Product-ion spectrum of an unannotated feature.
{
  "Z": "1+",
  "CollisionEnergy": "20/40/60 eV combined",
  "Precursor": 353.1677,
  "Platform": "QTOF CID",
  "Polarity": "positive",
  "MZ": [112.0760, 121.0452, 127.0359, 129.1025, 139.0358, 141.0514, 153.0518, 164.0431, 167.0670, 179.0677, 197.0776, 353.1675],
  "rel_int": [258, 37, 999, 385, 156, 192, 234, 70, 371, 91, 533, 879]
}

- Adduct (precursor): [M+H]+
- Note: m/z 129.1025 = C6H13N2O+
- Chemical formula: C18H22F2N2O3
- Sum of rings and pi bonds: 8
- SMILES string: CC1NC(=O)CCC1NC(=O)C1(c2ccc(F)cc2F)CCOCC1
